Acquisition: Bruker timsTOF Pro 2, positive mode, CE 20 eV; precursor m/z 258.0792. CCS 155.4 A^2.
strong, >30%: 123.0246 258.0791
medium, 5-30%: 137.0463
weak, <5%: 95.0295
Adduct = [M+H]+
Neutral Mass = 257.0713
Formula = C12H8FN5O
Fragments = 123.0246 C7H4FO+
Groups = amide; benzene ring; pyrimidine; aryl fluoride
Smiles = O=C(Nc1ccnc2ncnn12)c1ccc(F)cc1
Name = 4-fluoro-N-{[1,2,4]triazolo[1,5-a]pyrimidin-7-yl}benzamide
